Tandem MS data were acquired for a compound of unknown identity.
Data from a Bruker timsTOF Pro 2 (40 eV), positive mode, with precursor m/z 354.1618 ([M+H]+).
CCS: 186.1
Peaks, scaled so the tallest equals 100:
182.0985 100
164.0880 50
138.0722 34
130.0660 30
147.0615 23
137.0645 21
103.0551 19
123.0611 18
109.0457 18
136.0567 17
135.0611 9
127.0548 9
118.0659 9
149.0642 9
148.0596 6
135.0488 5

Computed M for [M+H]+: 354.1618 - 1.0073 = 353.1545
Of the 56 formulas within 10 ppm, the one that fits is C20H20FN3O2 (+1.6 ppm, RDBE 12).
Which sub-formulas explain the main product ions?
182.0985 C10H13FNO+, loss of C10H8N2O
164.0880 C10H11FN+, loss of C10H10N2O2
147.0615 C10H8F+, loss of C10H13N3O2
138.0722 C8H9FN+, loss of C12H12N2O2
137.0645 C8H8FN+, loss of C12H13N2O2
123.0611 C8H8F+, loss of C12H13N3O2
109.0457 C7H6F+, loss of C13H15N3O2; fluorobenzyl
This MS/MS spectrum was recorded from CC(NC(=O)N1CCOC(c2cccc(F)c2)C1)c1cccc(C#N)c1, which has the formula C20H20FN3O2.
